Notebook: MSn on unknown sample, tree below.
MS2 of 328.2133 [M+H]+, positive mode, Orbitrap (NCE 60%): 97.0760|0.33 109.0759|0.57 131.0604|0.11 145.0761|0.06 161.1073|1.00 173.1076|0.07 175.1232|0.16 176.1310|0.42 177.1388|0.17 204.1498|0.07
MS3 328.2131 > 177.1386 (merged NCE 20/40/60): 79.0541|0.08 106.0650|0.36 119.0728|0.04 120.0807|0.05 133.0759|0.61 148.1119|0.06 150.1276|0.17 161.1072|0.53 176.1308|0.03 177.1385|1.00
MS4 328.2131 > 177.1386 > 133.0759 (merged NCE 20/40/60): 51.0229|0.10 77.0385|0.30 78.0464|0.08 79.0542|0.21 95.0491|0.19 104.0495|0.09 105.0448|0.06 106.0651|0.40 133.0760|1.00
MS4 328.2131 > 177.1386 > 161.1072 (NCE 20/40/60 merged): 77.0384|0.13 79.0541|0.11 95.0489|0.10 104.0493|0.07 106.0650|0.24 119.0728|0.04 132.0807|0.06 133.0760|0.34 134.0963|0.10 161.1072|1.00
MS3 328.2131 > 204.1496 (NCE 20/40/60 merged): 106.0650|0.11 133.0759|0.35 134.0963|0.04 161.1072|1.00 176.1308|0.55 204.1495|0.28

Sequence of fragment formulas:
C18H26N5O+ -(C7H9N3O)-> C11H17N2+ -(C3H8)-> C8H9N2+
C18H26N5O+ -(C7H9N3O)-> C11H17N2+ -(CH4)-> C10H13N2+
C18H26N5O+ -(C6H8N2O)-> C12H18N3+
- What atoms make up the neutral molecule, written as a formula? C18H25N5O
- Please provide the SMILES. CCN(CC)c1ccc(C=NNC(=O)Cn2nc(C)cc2C)cc1
